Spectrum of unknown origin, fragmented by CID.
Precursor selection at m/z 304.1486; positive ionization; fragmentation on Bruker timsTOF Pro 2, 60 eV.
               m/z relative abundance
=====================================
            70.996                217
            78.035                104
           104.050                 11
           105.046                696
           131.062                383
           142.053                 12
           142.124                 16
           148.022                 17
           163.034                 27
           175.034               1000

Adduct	[M+H]+
Formula	C16H21N3OS
Smiles	C(O)C1CCN(Cc2cnc(-c3ccccn3)s2)C(C)C1
